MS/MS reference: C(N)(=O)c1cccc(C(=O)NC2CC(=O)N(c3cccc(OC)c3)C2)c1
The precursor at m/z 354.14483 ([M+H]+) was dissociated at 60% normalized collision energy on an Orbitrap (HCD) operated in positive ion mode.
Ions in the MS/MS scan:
- 108.05692 = 5 (C7H8O+)
- 118.06516 = 4 (C8H8N+)
- 119.07300 = 6 (C8H9N+)
- 123.04404 = 3
- 125.05969 = 4
- 130.06520 = 20 (C9H8N+)
- 131.07295 = 23 (C9H9N+)
- 132.04446 = 4 (C8H6NO+)
- 132.08087 = 3 (C9H10N+)
- 134.06006 = 13 (C8H8NO+)
- 135.08038 = 3
- 145.06485 = 4 (C10H9O+)
- 146.06009 = 7 (C9H8NO+)
- 147.06786 = 45 (C9H9NO+)
- 148.03932 = 4 (C8H6NO2+)
- 148.07579 = 5 (C9H10NO+)
- 160.07571 = 11 (C10H10NO+)
- 162.09134 = 100 (C10H12NO+)
- 175.06303 = 4 (C10H9NO2+)
- 190.08633 = 57 (C11H12NO2+)
